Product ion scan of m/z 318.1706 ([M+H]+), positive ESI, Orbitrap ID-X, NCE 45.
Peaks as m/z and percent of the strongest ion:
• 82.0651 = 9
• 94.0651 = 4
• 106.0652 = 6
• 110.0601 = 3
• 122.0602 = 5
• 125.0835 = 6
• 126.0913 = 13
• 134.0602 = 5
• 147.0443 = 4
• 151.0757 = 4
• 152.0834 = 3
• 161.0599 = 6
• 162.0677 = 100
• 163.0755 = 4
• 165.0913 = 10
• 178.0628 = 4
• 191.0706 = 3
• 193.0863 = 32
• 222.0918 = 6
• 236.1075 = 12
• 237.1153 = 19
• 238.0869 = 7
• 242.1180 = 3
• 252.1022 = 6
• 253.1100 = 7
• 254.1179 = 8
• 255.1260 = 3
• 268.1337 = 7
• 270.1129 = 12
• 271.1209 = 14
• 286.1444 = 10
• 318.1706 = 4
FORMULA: C18H23NO4
SMILES: COc1cc2c(cc1OC)C1C(O)C(OC)C=C3CCN(C2)C31
NAME: Galanthine
